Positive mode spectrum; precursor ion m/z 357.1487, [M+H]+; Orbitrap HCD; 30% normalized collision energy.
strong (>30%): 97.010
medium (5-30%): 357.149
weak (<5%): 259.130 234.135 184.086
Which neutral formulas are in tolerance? C17H20N6OS (-1.4 ppm), C12H23F2N4O4P (-3.0 ppm), C9H19ClF2N10O (+4.0 ppm), C12H24N2O10 (-4.7 ppm); 41 CHNOPSFCl formulas within 5 ppm. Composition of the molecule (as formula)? C17H20N6OS. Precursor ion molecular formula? C17H21N6OS+. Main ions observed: 259.130 C12H15N6O+; 97.010 C5H5S+. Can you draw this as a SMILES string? Cn1ncc2c(N3CCCCC3)nc(C(=O)NCc3cccs3)nc21.
